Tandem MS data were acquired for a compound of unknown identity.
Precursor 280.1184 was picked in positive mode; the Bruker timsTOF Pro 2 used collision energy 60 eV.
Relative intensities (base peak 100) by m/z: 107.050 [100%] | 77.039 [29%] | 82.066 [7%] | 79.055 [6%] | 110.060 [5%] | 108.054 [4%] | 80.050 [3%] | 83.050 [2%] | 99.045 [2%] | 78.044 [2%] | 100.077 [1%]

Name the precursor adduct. [M+H]+. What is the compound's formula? C14H17NO5. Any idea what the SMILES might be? O=C(Cc1ccc(O)cc1)N1CCC(O)(C(=O)O)CC1.
